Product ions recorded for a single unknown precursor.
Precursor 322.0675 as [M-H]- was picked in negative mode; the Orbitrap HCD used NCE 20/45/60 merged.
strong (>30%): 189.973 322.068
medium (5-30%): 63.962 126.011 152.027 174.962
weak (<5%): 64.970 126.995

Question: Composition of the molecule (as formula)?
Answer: C16H18ClNO2S
Question: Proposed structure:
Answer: CC(CCc1ccccc1)NS(=O)(=O)c1ccc(Cl)cc1
Question: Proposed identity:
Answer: 4-chloro-N-(4-phenylbutan-2-yl)benzenesulfonamide
